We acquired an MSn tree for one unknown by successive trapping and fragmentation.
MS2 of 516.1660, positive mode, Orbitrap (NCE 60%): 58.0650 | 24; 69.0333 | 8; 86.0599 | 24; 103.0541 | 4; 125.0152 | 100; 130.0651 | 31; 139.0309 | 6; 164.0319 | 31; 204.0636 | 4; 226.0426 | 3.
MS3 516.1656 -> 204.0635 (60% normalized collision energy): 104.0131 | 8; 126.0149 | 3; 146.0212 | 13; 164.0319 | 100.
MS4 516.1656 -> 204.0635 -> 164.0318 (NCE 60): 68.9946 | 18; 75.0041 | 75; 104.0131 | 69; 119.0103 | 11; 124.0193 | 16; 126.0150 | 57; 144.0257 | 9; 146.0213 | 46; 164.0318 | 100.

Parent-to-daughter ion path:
C27H26ClF3N3O2+ -(C18H17ClN2O)-> C9H9F3NO+ -(C3H4)-> C6H5F3NO+
Ion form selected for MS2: [M+H]+
What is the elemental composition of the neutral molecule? C27H25ClF3N3O2
Into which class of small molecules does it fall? Phenylpropanoids and polyketides / Stilbenes
Resolved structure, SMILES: c1(C(Cc2ccc(Cl)cc2)C(C)NC(=O)C(C)(C)Oc2ccc(C(F)(F)F)cn2)cccc(C#N)c1
